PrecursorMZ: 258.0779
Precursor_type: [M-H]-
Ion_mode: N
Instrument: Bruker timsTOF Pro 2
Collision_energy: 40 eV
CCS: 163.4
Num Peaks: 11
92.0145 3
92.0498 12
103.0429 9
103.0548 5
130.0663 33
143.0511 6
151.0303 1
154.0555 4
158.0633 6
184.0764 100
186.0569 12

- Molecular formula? C14H13NO4
- Annotated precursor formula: C14H12NO4-
- Note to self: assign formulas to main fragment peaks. 186.0569 C11H8NO2-; 184.0764 C12H10NO-; 158.0633 C10H8NO-; 130.0663 C9H8N-; 103.0548 C8H7-; 103.0429 C7H5N-; 92.0498 C6H6N-
- Index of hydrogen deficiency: 9
- SMILES: O=C(O)CCc1ccc(NC(=O)c2ccoc2)cc1
